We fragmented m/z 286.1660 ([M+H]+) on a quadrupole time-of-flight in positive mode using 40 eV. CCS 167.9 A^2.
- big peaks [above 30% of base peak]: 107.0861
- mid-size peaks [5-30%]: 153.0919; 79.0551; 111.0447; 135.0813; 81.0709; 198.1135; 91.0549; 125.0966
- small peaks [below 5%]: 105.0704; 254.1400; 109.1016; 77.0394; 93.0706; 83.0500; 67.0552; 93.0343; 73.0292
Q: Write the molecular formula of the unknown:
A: C14H23NO5
Q: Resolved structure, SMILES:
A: COC(CO)CNC(=O)C12CCC(C(=O)O)(CC1)CC2
